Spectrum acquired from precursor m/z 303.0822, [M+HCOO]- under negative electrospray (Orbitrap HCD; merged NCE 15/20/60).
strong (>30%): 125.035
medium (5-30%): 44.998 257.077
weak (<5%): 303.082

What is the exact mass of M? 258.0852. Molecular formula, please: C10H14N2O6. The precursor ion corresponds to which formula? C11H15N2O8-. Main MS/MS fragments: 257.077 C10H13N2O6-; 125.035 C5H5N2O2-. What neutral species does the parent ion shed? CH2O2 (formic acid from the adduct) to 257.077. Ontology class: Pyrimidine nucleosides. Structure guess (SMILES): Cn1c(=O)ccn(C2OC(CO)C(O)C2O)c1=O. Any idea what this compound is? 3-Methyluridine.
